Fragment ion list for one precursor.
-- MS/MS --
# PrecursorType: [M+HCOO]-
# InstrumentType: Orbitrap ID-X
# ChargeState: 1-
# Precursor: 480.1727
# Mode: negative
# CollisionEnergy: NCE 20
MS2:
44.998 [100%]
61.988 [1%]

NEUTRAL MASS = 435.1740
FORMULA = C20H26FN5O3S
RDBE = 10
GROUPS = amide, aniline nitrogen, sulfonamide, benzene ring, piperidine, piperazine, imidazole
NAME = 1-(4-FLUOROPHENYL)-4-{1-[(1-METHYL-1H-IMIDAZOL-4-YL)SULFONYL]PIPERIDINE-4-CARBONYL}PIPERAZINE
SMILES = Cn1cnc(S(=O)(=O)N2CCC(C(=O)N3CCN(c4ccc(F)cc4)CC3)CC2)c1
